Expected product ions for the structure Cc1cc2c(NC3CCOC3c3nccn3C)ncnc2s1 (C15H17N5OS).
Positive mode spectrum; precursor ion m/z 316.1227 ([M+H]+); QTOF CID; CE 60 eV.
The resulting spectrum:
83.0607/80
95.0611/15
109.0401/100
118.0530/14
121.0764/20
133.0764/29
149.0176/42
151.0869/30
Ion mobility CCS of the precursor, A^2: 172.7
